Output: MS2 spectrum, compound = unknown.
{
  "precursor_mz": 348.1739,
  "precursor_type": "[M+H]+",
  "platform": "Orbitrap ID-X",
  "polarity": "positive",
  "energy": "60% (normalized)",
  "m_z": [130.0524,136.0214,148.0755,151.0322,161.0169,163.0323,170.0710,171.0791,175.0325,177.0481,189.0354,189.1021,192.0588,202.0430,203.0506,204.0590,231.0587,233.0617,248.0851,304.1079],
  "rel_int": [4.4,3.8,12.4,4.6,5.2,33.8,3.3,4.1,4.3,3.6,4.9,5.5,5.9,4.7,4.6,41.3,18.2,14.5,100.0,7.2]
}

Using [M+H]+, the arithmetic 348.1739 - 1.0073 gives 347.1666 Da for M.
25 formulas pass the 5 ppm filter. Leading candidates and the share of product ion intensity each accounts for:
C10H21N9O5 +0.2 ppm, 89%
C18H25N3O2S -0.4 ppm, 97%
C11H22FN9OS +4.1 ppm, 77%
Anyone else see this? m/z 189.1021 fits C11H13N2O+ from C18H25N3O2S but nothing from C10H21N9O5.
Going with C18H25N3O2S here - most fragments fit it, -0.4 ppm off, RDBE 8.
Interpreting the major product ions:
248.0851 C12H14N3OS+, loss of C6H12O
231.0587 C12H11N2OS+, loss of C6H15NO
204.0590 C10H10N3S+, loss of C8H16O2
202.0430 C10H8N3S+, loss of C8H18O2
192.0588 C9H10N3S+, loss of C9H16O2
189.1021 C11H13N2O+, loss of C7H13NOS
189.0354 C9H7N3S+, loss of C9H19O2
175.0325 C9H7N2S+, loss of C9H19NO2
171.0791 C10H9N3+, loss of C8H17O2S
Answer: C18H25N3O2S, CC(C)Sc1nc(N2CCOCC2)c2c(c1C#N)CC(C)(C)OC2
